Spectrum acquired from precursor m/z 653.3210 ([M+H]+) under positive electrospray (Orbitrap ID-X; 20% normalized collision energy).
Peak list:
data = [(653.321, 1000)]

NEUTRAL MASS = 652.3149
FORMULA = C39H44N2O7
